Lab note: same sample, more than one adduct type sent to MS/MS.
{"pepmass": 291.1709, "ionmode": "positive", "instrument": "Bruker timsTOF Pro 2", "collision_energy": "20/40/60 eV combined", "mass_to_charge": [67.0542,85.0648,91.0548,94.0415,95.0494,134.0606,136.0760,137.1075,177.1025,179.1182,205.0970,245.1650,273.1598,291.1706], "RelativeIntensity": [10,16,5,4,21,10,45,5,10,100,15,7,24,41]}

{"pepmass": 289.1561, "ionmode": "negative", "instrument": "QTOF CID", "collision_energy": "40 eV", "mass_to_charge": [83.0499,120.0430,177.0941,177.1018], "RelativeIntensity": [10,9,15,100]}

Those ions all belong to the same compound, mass 290.1636 from 291.1709 as [M+H]+, 290.1634 from 289.1561 as [M-H]-.
1. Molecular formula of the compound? C16H22N2O3
2. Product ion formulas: from the [M-H]- precursor, 177.1018 C10H13N2O-; 120.0430 C7H6NO-; 83.0499 C5H7O-
3. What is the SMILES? c1c(O)cccc1N1CCN(C(=O)C2(O)CCCC2)CC1
